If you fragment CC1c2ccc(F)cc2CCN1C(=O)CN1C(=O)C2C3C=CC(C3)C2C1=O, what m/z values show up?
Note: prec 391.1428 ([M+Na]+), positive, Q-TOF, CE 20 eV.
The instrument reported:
BEGIN PEAKS
171.056 ... 54
325.096 ... 100
329.140 ... 11
391.143 ... 73
END PEAKS
Collision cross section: 192.9
